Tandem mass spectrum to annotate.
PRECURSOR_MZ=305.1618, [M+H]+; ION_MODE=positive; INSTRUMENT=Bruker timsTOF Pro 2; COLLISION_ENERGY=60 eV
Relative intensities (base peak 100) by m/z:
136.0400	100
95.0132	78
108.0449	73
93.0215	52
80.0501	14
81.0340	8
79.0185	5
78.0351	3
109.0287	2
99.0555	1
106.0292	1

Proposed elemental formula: C15H20N4O3
Q: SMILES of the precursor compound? COc1ccc(C(=O)N2CCCC(N3CCNC3=O)C2)cn1
